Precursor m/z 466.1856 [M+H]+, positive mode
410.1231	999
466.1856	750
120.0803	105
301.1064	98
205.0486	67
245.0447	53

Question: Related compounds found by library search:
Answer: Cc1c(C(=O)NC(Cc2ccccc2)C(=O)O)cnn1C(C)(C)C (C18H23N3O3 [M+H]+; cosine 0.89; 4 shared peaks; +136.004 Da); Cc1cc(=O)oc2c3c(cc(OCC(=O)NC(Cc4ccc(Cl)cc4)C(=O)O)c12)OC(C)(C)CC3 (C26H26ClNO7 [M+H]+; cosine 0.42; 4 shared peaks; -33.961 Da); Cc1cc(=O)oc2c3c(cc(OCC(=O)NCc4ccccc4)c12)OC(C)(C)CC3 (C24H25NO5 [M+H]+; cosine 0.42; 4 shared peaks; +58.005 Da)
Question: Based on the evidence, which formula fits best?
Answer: C26H27NO7
Question: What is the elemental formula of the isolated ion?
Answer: C26H28NO7+
Question: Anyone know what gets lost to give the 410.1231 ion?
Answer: C4H8
Question: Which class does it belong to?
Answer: Organic acids and derivatives > Carboxylic acids and derivatives
Question: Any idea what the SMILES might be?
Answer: Cc1cc(=O)oc2c3c(cc(OCC(=O)NC(Cc4ccccc4)C(=O)O)c12)OC(C)(C)CC3
Question: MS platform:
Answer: Orbitrap ID-X
Question: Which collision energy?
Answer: NCE 20%
